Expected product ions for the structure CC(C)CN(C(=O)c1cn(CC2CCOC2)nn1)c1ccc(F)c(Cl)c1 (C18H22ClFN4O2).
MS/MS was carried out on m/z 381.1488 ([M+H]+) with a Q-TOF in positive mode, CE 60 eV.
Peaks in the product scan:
78.0344 15
85.0655 30
106.0291 19
117.0704 22
135.0498 66
136.0556 47
146.0410 15
148.0560 100
151.0431 63
162.0590 18
163.0438 28
163.0679 45
164.0506 22
176.0508 49
189.0461 46
191.0620 35
Collision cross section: 186.2
